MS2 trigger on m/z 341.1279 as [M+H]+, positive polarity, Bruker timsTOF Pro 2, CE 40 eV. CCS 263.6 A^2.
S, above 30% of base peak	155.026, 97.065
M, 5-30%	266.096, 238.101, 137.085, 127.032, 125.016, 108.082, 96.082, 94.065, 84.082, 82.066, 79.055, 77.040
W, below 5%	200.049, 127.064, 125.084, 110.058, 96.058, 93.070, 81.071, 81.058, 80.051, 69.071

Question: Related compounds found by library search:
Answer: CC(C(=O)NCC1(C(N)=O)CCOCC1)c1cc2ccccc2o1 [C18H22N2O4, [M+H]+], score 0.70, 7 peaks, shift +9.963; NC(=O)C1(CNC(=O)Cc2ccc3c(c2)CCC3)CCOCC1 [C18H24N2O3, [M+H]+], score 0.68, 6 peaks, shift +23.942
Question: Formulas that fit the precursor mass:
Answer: C16H21ClF4O (-3.2 ppm), C16H21ClN2O4 (+4.8 ppm), C10H19F2N6O3P (-5.3 ppm), C15H21N2O5P (+5.3 ppm), C7H20ClF3N8S (+10.0 ppm); 72 CHNOPSFCl formulas within 10 ppm
Question: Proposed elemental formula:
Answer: C16H21ClN2O4
Question: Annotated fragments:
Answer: 155.026 C8H8ClO+; 125.016 C7H6Cl+; 108.082 C7H10N+; 97.065 C6H9O+; 96.082 C6H10N+; 84.082 C5H10N+; 82.066 C5H8N+; 79.055 C6H7+
Question: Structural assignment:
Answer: Cc1cc(Cl)ccc1OCC(=O)NCC1(C(N)=O)CCOCC1
